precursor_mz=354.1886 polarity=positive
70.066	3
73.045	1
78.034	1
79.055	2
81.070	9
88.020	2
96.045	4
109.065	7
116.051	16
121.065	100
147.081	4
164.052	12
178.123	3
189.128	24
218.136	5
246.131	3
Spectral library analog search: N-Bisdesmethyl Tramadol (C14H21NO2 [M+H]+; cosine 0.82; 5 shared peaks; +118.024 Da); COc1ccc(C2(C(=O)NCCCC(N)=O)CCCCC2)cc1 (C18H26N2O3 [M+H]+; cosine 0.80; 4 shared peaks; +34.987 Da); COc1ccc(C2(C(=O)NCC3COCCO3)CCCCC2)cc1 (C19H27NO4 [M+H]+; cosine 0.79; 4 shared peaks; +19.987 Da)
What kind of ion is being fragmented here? [M+H]+
Neutral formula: C19H25F2NO3
Functional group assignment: amide, methoxy, benzene ring, pyrrolidine
Molecular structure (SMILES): COc1ccc(C2(C(=O)N3CCC(OC(F)F)C3)CCCCC2)cc1
Instrument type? Bruker timsTOF Pro 2
Energy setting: 40 eV
